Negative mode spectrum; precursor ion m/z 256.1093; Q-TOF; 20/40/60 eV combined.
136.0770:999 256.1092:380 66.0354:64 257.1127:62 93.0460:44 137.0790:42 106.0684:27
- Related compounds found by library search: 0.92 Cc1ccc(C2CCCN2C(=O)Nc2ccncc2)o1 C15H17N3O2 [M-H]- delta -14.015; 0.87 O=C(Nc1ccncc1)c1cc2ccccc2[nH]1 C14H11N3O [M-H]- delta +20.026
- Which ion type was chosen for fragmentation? [M-H]-
- Formula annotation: C14H15N3O2
- Give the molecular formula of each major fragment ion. 136.0770 C8H10NO-; 93.0460 C5H5N2-; 66.0354 C4H4N-
- Putative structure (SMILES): O=C(Nc1ccncc1)N1CCCC1c1ccco1
- Annotated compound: 2-(furan-2-yl)-N-(pyridin-4-yl)pyrrolidine-1-carboxamide
